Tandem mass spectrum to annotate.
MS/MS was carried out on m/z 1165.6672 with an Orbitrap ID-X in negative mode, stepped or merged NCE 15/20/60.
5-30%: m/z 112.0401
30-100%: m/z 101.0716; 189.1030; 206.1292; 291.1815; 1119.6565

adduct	[M+HCOO]-
neutral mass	1120.6698
precursor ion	C63H85N14O8-
fragments	206.1292 C11H16N3O-, 101.0716 C4H9N2O-
formula	C62H84N14O6
rdbe	28
groups	amide; lactam; secondary amine; benzene ring; pyrrolidine
smiles	CNC(C)C(=O)NC1CCCCC2CCC(C(=O)NC(c3ccccc3)c3cn(CCCCc4ccc(CCCCn5cc(C(NC(=O)C6CCC7CCCCC(NC(=O)C(C)NC)C(=O)N76)c6ccccc6)nn5)cc4)nn3)N2C1=O
